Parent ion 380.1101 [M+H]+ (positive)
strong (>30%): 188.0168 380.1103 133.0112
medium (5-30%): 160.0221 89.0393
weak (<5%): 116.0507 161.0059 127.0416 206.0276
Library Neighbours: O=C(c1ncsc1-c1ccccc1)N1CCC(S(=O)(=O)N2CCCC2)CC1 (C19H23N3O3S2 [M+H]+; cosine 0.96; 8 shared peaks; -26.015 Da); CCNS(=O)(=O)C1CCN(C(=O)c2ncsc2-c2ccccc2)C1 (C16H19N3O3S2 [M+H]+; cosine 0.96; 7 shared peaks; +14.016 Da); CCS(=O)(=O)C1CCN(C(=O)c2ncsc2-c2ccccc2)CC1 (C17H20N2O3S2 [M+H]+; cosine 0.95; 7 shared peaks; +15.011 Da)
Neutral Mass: 379.1024
Candidate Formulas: C17H21N3O3S2 (+1.0 ppm), C17H19ClFN5S (-1.4 ppm), C13H21ClF3NO6 (+4.9 ppm), C19H17ClF3N3 (-9.2 ppm); 132 CHNOPSFCl formulas within 10 ppm
Formula: C17H21N3O3S2
Precursor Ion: C17H22N3O3S2+
Rdbe: 9
Smiles: CS(=O)(=O)NCC1CCCN(C(=O)c2ncsc2-c2ccccc2)C1
Name: N-{[1-(5-phenyl-1,3-thiazole-4-carbonyl)piperidin-3-yl]methyl}methanesulfonamide
Instrument: Bruker timsTOF Pro 2
Collision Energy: 20/40/60 eV combined
Ccs: 248.6
